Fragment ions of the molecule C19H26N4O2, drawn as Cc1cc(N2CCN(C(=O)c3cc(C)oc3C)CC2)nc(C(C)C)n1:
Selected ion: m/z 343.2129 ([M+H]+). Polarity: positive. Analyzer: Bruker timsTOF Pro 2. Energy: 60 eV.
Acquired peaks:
81.0336[17]
121.0648[9]
123.0445[100]
149.0602[6]
162.1033[5]
164.1183[5]
178.1340[8]
192.1026[11]
Collision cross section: 191.7
